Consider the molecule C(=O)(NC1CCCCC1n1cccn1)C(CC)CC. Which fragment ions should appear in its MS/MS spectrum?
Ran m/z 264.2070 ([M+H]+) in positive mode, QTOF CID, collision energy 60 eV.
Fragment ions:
116.107 16
98.097 63
81.070 100
79.054 61
77.039 14
72.044 7
71.086 8
69.045 9
66.047 5
